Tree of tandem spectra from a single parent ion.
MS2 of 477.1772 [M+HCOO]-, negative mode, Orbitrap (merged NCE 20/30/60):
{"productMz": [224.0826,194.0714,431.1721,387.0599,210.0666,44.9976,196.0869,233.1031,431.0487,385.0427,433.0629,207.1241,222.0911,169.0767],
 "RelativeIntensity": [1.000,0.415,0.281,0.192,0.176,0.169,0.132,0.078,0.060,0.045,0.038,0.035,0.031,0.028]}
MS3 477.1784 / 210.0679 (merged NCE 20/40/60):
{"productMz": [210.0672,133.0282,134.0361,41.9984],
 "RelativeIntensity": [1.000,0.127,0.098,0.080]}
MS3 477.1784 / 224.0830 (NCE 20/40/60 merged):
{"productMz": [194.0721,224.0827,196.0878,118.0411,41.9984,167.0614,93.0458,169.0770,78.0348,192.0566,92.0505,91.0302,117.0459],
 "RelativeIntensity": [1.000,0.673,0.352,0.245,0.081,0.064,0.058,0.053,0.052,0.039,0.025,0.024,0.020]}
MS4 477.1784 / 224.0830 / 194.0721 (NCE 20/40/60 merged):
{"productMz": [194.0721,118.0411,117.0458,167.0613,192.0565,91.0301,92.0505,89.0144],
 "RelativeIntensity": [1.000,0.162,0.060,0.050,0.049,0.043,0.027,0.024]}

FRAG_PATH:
C25H25N4O6-, minus C13H17NO5 gives C12H8N3O-
C25H25N4O6-, minus C12H15NO5 gives C13H10N3O-, minus CH2O gives C12H8N3-
{"formula": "C24H24N4O4", "name": "N-[1-(3,4-DIMETHOXYPHENYL)ETHYL]-2-{2-OXO-3-PHENYL-1H,2H,3H-IMIDAZO[4,5-B]PYRIDIN-1-YL}ACETAMIDE", "smiles": "COc1ccc(C(C)NC(=O)Cn2c(=O)n(-c3ccccc3)c3ncccc32)cc1OC"}
